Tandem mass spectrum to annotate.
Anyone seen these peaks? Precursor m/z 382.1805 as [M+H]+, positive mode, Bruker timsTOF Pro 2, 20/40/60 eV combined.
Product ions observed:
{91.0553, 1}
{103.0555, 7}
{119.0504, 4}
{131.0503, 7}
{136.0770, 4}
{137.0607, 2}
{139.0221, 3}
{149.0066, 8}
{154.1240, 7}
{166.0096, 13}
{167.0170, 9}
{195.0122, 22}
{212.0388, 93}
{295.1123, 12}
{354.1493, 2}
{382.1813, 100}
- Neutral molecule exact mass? 381.1722
- Formula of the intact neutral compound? C18H27N3O4S
- Unsaturation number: 7
- What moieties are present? amide, tertiary amine, sulfonamide, benzene ring, morpholine, pyrrolidine
- Structure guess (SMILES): Cc1cc(C(=O)N2CCC(N3CCOCC3)C2C)cc(S(N)(=O)=O)c1C
- Known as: 2,3-dimethyl-5-[(2R,3R)-2-methyl-3-(morpholin-4-yl)pyrrolidine-1-carbonyl]benzene-1-sulfonamide
